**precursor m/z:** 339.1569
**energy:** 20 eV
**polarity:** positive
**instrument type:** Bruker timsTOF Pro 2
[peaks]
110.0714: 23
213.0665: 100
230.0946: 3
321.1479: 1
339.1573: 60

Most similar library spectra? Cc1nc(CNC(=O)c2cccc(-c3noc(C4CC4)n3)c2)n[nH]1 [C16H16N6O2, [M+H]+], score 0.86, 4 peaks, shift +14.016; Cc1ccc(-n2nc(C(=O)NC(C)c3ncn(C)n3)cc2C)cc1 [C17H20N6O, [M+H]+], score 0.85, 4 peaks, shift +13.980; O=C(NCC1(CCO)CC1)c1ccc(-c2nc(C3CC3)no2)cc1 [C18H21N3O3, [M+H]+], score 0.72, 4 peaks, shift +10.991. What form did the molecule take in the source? [M+H]+. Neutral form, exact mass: 338.1491. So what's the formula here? C17H18N6O2. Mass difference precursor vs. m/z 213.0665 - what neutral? C5H10N4. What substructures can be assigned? amide; benzene ring. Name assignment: 3-(5-cyclopropyl-1,2,4-oxadiazol-3-yl)-N-[1-(1-methyl-1H-1,2,4-triazol-5-yl)ethyl]benzamide. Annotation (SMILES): CC(NC(=O)c1cccc(-c2noc(C3CC3)n2)c1)c1ncnn1C.
